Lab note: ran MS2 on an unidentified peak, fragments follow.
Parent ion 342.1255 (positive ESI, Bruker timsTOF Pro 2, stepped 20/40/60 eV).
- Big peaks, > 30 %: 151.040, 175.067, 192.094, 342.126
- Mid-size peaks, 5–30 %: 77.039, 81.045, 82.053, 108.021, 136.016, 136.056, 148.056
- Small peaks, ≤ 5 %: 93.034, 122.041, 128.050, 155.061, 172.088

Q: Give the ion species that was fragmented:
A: [M+H]+
Q: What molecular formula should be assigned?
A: C18H16FN3O3
Q: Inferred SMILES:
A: COc1cccc(C(=O)Nc2cnn(-c3ccccc3F)c2C)c1O
